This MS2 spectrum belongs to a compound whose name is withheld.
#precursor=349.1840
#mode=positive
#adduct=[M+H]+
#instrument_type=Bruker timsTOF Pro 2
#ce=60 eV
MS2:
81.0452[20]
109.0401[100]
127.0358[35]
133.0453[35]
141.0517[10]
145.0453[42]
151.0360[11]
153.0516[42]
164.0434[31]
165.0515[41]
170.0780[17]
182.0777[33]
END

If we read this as [M+H]+, the neutral should be 349.1840 - 1.0073 = 348.1767 Da.
There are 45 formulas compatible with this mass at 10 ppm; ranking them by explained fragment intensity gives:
C18H22F2N4O +1.6 ppm, 100%
C13H20N10O2 -1.0 ppm, 79%
C12H24N6O6 +2.8 ppm, 79%
C15H23F3N4O2 -1.7 ppm, 69%
Best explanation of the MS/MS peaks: C18H22F2N4O (+1.6 ppm, RDBE 9).
Main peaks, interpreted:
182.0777 C10H10F2N+, loss of C8H13N3O
165.0515 C10H7F2+, loss of C8H16N4O
164.0434 C10H6F2+, loss of C8H17N4O
153.0516 C9H7F2+, loss of C9H16N4O
145.0453 C10H6F+, loss of C8H17FN4O
133.0453 C9H6F+, loss of C9H17FN4O
127.0358 C7H5F2+, loss of C11H18N4O
109.0401 C5H5N2O+, loss of C13H18F2N2
81.0452 C4H5N2+, loss of C14H18F2N2O
Here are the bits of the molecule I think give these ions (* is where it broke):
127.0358 *C(*)c1ccc(F)c(F)c1
109.0401 *C(=O)c1c[nH]c(C)n1
81.0452 *c1c[nH]c(C)n1
We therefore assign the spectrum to Cc1nc(C(=O)NC2CCN(C(C)C)C2c2ccc(F)c(F)c2)c[nH]1, a compound of formula C18H22F2N4O.
Stereo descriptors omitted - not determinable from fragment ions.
